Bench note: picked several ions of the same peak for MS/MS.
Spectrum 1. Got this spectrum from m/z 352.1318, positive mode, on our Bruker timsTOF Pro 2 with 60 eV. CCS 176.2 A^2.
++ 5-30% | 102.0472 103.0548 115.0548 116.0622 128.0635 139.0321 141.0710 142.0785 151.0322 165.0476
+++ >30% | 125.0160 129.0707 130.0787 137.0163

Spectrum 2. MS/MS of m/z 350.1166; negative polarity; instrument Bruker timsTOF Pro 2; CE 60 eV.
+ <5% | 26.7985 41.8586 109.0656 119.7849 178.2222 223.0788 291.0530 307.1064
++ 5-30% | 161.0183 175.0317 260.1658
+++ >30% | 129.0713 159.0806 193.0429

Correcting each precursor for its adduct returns 351.1245 from 352.1318 as [M+H]+; 351.1239 from 350.1166 as [M-H]-.
Neutral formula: C18H22ClNO4
Which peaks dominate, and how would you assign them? from the [M-H]- precursor, 193.0429 C11H10ClO-; 175.0317 C11H8Cl-; 161.0183 C10H6Cl-; 159.0806 C11H11O-; 129.0713 C10H9-
Best-matching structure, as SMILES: CC1(C(=O)O)CCN(C(=O)C2(c3ccc(Cl)cc3)CCOCC2)C1
What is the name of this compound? 1-[4-(4-chlorophenyl)oxane-4-carbonyl]-3-methylpyrrolidine-3-carboxylic acid
